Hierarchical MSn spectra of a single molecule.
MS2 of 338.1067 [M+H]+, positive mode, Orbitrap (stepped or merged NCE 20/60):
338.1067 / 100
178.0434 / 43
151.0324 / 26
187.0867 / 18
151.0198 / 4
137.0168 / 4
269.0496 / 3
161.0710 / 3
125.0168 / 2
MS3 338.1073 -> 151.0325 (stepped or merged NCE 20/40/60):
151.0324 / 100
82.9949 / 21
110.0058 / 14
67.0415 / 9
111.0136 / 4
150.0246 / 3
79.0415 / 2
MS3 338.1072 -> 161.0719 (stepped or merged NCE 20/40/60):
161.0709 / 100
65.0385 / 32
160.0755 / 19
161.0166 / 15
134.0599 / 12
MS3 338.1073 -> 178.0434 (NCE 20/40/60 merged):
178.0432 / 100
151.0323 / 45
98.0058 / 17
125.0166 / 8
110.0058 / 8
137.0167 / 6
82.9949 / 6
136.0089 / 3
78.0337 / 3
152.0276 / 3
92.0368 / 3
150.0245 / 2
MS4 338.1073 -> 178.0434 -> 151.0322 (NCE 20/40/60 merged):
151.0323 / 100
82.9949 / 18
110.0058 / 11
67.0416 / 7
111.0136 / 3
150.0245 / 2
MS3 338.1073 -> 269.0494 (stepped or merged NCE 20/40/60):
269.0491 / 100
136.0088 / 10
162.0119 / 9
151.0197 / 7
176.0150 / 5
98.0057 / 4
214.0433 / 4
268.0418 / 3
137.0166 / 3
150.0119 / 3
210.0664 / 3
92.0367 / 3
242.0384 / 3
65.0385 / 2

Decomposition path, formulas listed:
C17H16N5OS+ -(C8H7N3S)-> C9H9N2O+
C17H16N5OS+ -(C9H8N2O)-> C8H8N3S+ -(CHN)-> C7H7N2S+
Which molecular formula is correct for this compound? C17H15N5OS
Q: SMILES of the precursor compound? c1ccc2oc(N3CCN(c4nc5cnccc5s4)CC3)nc2c1
Give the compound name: 2-(4-{[1,3]thiazolo[4,5-c]pyridin-2-yl}piperazin-1-yl)-1,3-benzoxazole
